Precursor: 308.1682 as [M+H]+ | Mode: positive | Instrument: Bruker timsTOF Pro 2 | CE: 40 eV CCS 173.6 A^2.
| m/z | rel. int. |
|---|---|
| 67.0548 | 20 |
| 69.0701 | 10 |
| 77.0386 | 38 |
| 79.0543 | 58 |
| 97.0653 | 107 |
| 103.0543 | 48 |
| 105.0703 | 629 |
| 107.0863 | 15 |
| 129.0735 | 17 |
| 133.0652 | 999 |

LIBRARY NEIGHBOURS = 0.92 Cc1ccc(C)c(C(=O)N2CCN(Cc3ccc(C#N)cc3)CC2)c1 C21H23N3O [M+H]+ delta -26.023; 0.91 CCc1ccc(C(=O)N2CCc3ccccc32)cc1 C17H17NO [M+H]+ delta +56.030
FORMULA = C17H25NO2S
DIAGNOSTIC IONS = 77.0386 = phenyl
NAME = N-{[4-(ethylsulfanyl)oxan-4-yl]methyl}-2,6-dimethylbenzamide
SMILES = CCSC1(CNC(=O)c2c(C)cccc2C)CCOCC1
